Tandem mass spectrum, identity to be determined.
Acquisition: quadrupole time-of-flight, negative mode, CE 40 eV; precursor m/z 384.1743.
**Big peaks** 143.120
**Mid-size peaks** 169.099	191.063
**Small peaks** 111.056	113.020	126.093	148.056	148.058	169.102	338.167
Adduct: [M+HCOO]-
Neutral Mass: 339.1758
Precursor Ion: C18H24F2N3O4-
Fragments: 169.099 C8H13N2O2-; 143.120 C7H15N2O-
Formula: C17H23F2N3O2
Rdbe: 7
Groups: amide; urea; benzene ring; aryl fluoride
Smiles: CC(C)(C)C(=O)NCCNC(=O)N1CCc2c(F)ccc(F)c2C1
